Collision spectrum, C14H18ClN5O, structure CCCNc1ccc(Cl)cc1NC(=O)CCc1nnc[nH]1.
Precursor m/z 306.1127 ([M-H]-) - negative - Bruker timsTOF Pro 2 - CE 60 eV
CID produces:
81.033: 13; 94.041: 37 <C4H4N3->; 115.030: 7 <C7H3N2->; 122.036: 4 <C5H4N3O->; 129.046: 20 <C8H5N2->; 151.007: 26 <C7H4ClN2->; 164.015: 23; 165.023: 100 <C8H6ClN2->; 167.050: 6; 179.037: 6; 202.017: 5; 209.071: 6
